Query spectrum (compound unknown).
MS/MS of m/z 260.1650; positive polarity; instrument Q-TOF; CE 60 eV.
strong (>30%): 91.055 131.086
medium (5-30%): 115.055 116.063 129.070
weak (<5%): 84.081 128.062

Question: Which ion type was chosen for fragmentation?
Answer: [M+H]+
Question: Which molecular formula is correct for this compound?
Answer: C16H21NO2
Question: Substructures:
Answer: amide; alcohol; benzene ring; piperidine
Question: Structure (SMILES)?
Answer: O=C(C1CCCc2ccccc21)N1CCC(O)CC1
